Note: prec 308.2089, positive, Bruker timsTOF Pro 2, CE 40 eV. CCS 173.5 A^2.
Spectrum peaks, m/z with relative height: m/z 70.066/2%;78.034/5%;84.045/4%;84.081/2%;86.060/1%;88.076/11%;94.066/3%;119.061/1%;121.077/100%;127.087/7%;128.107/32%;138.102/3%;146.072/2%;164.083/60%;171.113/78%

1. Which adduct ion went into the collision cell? [M+H]+
2. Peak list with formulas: 171.113 C8H15N2O2+, 164.083 C8H10N3O+, 121.077 C7H9N2+
3. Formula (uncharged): C15H25N5O2
4. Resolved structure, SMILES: CC(CNC(=O)NCCNc1ccccn1)N1CCOCC1
